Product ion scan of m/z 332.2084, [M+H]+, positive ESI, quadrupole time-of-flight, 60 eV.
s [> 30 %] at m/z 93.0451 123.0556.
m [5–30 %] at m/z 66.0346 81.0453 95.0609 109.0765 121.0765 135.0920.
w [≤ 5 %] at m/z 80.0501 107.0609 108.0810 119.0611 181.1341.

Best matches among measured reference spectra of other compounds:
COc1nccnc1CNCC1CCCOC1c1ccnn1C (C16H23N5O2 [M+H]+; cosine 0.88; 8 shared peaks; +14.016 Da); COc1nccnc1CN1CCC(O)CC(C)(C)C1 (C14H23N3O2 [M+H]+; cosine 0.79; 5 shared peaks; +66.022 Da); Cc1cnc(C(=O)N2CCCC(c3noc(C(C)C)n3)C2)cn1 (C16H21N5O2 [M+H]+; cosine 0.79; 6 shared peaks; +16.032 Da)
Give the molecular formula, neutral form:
C17H25N5O2
Degree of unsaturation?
8
Inferred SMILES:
CCn1nccc1C1OCCCC1CNCc1nccnc1OC
